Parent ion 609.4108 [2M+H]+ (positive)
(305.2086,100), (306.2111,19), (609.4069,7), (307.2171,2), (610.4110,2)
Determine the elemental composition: C15H24N6O
Precursor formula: C30H49N12O2+
Which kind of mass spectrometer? Bruker timsTOF Pro 2
CE: 20 eV
Collision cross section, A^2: 262.4
